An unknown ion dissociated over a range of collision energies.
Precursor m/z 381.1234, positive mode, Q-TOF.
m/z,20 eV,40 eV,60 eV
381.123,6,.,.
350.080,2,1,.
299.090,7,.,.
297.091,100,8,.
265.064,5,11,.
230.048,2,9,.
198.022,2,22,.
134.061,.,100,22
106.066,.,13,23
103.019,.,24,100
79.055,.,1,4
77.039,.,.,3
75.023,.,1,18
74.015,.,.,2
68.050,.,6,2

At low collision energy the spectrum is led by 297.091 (C13H17N2O4S+); at high energy, 103.019 (C7H3O+) takes over.
{"adduct": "[M+H]+", "fragments": "297.091 C13H17N2O4S+, 265.064 C12H13N2O3S+, 198.022 C8H8NO3S+, 134.061 C8H8NO+, 106.066 C7H8N+, 103.019 C7H3O+, 75.023 C6H3+", "formula": "C16H20N4O5S", "smiles": "CNC(=O)c1ccc(S(=O)(=O)N2CC(OC)CC2c2nc(C)no2)cc1"}
